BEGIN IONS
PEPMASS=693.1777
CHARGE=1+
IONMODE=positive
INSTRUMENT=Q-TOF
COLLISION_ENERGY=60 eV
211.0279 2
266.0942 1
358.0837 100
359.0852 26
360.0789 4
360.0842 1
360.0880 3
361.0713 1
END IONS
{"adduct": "[2M+Na]+", "formula": "C15H17N3O4S"}
